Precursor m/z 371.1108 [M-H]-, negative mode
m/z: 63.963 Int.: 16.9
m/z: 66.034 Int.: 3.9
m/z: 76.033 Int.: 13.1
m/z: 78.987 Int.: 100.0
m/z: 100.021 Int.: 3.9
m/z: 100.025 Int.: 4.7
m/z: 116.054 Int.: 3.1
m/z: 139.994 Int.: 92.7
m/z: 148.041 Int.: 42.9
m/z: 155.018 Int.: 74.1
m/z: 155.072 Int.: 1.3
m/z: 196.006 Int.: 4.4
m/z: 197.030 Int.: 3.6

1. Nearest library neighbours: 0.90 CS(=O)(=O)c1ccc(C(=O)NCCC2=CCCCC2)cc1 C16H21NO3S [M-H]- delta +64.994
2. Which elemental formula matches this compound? C16H24N2O4S2
3. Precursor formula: C16H23N2O4S2-
4. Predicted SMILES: CC(C)(CNC(=O)c1ccc(S(C)(=O)=O)cc1)N1CCS(=O)CC1
5. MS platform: Bruker timsTOF Pro 2
6. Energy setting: 60 eV
7. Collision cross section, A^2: 193.0
